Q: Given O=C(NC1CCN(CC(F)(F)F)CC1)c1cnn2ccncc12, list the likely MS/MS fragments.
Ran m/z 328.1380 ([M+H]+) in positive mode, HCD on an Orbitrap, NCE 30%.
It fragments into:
intense, >30% at m/z 146.035 [C7H4N3O+].
moderate, 5-30% at m/z 166.084 [C7H11F3N+]; 229.108 [C12H13N4O+].
faint, <5% at m/z 164.068 [C7H9F3N+]; 328.137 [C14H17F3N5O+].
